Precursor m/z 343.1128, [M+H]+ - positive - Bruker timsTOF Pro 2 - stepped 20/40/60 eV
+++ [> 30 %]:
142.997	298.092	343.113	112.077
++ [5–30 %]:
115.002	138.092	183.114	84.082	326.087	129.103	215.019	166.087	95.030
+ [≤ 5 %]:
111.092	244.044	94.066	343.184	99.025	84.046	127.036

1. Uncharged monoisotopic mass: 342.1050
2. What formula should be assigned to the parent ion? C15H20FN2O4S+
3. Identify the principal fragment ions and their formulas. 326.087 C15H17FNO4S+, 298.092 C14H17FNO3S+, 142.997 C6H4FOS+, 112.077 C6H10NO+, 84.082 C5H10N+
4. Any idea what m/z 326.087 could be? C15H17FNO4S+
5. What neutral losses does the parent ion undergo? H3N (ammonia) to 326.087, CH3NO (formamide (or NH3 + CO)) to 298.092
6. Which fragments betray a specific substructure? 84.082 = tetrahydropyridinium (piperidine type)
7. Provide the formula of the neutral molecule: C15H19FN2O4S
8. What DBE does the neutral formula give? 7
9. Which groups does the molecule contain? amide, benzene ring, piperidine, aryl fluoride
10. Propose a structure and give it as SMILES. NC(=O)C1CCN(C(=O)CCS(=O)(=O)c2ccc(F)cc2)CC1
